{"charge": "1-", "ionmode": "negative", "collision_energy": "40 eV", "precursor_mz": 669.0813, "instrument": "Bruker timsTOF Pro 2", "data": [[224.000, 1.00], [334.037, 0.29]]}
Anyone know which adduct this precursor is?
[2M-H]-
MolecularFormula:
C13H12F3NO4S
